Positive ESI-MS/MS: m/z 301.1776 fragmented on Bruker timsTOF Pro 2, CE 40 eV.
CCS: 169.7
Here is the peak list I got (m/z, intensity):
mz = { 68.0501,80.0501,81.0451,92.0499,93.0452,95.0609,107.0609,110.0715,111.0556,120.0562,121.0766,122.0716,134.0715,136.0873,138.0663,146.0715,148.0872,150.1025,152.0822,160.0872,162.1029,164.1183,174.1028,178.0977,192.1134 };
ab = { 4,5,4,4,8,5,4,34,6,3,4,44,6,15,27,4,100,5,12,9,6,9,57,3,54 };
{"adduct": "[M+H]+", "neutral_mass": "300.1699", "formula": "C15H20N6O", "fragments": "192.1134 C10H14N3O+, 174.1028 C10H12N3+, 148.0872 C8H10N3+", "smiles": "Cc1ccnc(NCC2CCC(c3nc(C4CC4)n[nH]3)O2)n1"}
